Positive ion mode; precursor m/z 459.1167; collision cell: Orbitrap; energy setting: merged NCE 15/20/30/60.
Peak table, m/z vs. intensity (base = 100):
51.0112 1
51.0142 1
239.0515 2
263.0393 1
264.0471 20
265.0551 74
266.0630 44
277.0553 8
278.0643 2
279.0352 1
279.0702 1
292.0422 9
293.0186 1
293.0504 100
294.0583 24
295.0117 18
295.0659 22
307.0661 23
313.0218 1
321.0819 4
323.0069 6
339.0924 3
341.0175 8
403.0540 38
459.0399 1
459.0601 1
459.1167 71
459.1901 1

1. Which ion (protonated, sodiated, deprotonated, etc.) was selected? [M+H]+
2. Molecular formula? C21H22N4O4S2
3. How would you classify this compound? Benzodiazines
4. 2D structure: CC(C)(C)S(=O)(=O)c1cc2c(Nc3ccc4scnc4c3)ncnc2cc1OCCO
5. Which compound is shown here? RIP2 kinase inhibitor 1
